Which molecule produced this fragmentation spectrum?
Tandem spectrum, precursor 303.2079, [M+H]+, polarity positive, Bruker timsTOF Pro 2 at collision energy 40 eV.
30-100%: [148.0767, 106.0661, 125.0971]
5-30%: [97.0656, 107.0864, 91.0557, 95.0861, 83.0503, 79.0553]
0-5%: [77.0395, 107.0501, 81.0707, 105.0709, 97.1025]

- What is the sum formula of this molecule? C18H26N2O2
- Give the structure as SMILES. CC(=O)Nc1cccc(CN(C)C2C3CCOC3C2(C)C)c1
